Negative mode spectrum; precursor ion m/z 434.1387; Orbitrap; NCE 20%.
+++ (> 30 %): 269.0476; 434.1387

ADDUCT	[M-H]-
FORMULA	C23H22ClN5O2
SMILES	Cc1c(CNC(=O)c2[nH]c3ccccc3c2NC(=O)c2ccc(Cl)cc2)c(C)nn1C
